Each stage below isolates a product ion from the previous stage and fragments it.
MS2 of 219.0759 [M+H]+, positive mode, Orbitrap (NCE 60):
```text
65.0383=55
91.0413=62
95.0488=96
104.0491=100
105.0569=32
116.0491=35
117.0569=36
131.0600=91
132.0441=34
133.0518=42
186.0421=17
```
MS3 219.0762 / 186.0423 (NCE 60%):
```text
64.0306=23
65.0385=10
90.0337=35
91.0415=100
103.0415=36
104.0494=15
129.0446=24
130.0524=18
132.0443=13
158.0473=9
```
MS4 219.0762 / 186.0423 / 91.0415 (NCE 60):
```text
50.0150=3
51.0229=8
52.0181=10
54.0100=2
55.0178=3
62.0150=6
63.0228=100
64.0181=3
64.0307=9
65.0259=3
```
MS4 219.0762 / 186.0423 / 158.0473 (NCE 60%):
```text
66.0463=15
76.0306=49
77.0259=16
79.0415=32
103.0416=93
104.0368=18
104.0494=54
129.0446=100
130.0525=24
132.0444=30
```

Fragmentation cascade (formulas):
C11H11N2O3+, minus CH5O gives C10H6N2O2+, minus CO gives C9H6N2O+
What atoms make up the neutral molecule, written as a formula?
C11H10N2O3
SMILES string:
COc1c(C(=O)O)cnn1-c1ccccc1
